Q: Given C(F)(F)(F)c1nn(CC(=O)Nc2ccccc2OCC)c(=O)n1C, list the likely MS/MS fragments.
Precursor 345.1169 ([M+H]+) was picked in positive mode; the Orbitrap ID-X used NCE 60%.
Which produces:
[68.9943, 6] [CF3+] [109.0519, 6] [110.0596, 7] [C6H8NO+] [122.0597, 7] [C7H8NO+] [123.0161, 29] [132.0441, 59] [C8H6NO+] [141.0267, 65] [180.0379, 100] [C5H5F3N3O+]
